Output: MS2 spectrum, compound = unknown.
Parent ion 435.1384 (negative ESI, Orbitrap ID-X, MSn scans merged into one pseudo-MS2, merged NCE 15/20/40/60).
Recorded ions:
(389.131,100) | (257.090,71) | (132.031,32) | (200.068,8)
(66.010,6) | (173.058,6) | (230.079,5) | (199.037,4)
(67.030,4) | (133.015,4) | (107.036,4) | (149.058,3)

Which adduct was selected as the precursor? [M+HCOO]-. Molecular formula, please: C15H18N8O5. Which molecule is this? Regadenoson. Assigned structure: N(C)C(=O)c1cnn(-c2nc(N)c3ncn(C4OC(CO)C(O)C4O)c3n2)c1.
